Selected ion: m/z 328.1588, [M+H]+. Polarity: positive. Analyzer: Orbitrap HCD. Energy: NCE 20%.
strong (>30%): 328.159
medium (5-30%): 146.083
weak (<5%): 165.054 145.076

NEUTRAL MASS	327.1518
CANDIDATE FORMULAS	C13H26FNO5S (-0.1 ppm), C17H21N5S (-0.7 ppm), C9H25N7O2S2 (+1.2 ppm), C18H27Cl2N (-1.6 ppm); 16 CHNOPSFCl formulas within 5 ppm
FORMULA	C17H21N5S
RDBE	10
SMILES	CN(C)c1cccc(-c2nn3c(C4CCCCC4)nnc3s2)c1
